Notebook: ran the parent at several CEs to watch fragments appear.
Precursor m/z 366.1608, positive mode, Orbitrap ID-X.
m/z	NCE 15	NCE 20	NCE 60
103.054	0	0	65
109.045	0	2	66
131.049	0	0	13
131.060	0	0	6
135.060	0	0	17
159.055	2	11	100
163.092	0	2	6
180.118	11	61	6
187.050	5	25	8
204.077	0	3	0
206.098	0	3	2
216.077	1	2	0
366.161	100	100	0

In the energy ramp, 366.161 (C21H21FN3O2+) starts as the base peak and 159.055 (C9H7N2O+) ends as it.
1. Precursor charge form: [M+H]+
2. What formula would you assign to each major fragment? 187.050 C10H7N2O2+, 180.118 C11H15FN+, 159.055 C9H7N2O+, 135.060 C9H8F+, 109.045 C7H6F+, 103.054 C8H7+
3. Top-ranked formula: C21H20FN3O2
4. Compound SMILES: O=C(Cc1n[nH]c(=O)c2ccccc12)N1CCCC1Cc1ccc(F)cc1
